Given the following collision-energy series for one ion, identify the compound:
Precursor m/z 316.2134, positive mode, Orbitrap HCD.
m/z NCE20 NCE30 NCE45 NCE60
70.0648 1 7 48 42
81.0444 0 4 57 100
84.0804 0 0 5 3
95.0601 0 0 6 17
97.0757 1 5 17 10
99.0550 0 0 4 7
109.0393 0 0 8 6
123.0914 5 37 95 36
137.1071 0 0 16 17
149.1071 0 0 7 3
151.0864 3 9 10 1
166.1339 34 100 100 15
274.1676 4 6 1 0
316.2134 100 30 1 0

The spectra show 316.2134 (C17H26N5O+) as the strongest signal at low energy, with 81.0444 (C4H5N2+) taking its place at high energy.
adduct	[M+H]+
fragments	166.1339 C9H16N3+, 137.1071 C8H13N2+, 123.0914 C7H11N2+, 97.0757 C5H9N2+, 95.0601 C5H7N2+, 81.0444 C4H5N2+, 70.0648 C4H8N+
formula	C17H25N5O
smiles	CC(C)n1ccc(CC(=O)N2CCCC(c3ccnn3C)C2)n1
